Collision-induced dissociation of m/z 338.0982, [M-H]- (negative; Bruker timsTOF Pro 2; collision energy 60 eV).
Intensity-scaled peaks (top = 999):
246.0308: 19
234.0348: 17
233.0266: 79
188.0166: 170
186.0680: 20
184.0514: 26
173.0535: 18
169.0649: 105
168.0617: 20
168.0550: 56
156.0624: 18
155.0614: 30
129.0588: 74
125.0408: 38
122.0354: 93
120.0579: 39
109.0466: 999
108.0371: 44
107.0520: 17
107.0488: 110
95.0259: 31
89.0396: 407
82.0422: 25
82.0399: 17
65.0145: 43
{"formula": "C15H18FN3O3S", "smiles": "Cc1ccc(S(=O)(=O)Nc2ccnn2C2CCCOC2)c(F)c1"}
